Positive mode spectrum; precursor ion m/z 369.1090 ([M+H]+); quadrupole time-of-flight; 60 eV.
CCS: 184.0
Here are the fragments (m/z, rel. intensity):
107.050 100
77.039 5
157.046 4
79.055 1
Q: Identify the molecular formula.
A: C17H18F2N2O3S
Q: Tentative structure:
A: NS(=O)(=O)c1ccc2c(c1)N(Cc1ccc(OC(F)F)cc1)CCC2
